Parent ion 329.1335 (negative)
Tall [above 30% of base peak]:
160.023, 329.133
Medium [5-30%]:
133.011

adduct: [M-H]-
formula: C18H22N2O2S
precursor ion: C18H21N2O2S-
groups: amide, benzene ring, thiazole
smiles: C1CC(C(C)C(=O)NCc2nc(-c3ccccc3)cs2)CCO1
name: 2-(oxan-4-yl)-N-[(4-phenyl-1,3-thiazol-2-yl)methyl]propanamide
instrument: Bruker timsTOF Pro 2
collision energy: 20/40/60 eV combined
ccs: 187.8
